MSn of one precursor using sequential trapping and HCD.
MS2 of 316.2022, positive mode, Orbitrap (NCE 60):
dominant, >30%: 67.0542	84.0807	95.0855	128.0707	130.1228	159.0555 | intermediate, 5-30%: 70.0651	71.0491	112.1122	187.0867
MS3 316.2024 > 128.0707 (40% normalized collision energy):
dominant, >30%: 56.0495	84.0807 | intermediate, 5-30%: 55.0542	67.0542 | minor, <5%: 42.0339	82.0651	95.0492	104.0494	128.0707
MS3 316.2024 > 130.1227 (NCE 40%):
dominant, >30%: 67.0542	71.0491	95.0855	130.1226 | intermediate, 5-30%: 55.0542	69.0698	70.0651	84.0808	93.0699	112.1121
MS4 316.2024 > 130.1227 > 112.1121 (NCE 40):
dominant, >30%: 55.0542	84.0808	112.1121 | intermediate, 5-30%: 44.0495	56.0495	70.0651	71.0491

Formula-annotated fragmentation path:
C18H26N3O2+ -(C12H16N2)-> C6H10NO2+
C18H26N3O2+ -(C11H10N2O)-> C7H16NO+ -(H2O)-> C7H14N+
What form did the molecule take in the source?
[M+H]+
Predicted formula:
C18H25N3O2
Annotated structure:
CCn1cc(NC(=O)N2CCCCC2CCO)c2ccccc21
